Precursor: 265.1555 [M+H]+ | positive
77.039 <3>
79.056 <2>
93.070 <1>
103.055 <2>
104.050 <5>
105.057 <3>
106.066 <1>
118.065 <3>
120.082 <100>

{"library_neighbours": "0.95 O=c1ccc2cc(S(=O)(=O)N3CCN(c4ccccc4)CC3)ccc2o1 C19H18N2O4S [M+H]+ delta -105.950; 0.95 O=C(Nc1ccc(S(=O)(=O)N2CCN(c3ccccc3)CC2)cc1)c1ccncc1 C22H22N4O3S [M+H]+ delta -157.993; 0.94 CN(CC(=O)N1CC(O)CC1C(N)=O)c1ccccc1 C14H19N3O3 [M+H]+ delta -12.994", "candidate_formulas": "C12H25O4P (-3.1 ppm), C14H20N2O3 (+3.1 ppm), C13H25ClO3 (-3.8 ppm); 13 CHNOPSFCl formulas within 10 ppm", "formula": "C14H20N2O3", "fragments": "120.082 C8H10N+; 118.065 C8H8N+; 104.050 C7H6N+", "smiles": "CN(CC(=O)N1CC(O)CC1CO)c1ccccc1", "instrument": "Bruker timsTOF Pro 2", "collision_energy": "40 eV", "ccs": "161.4"}
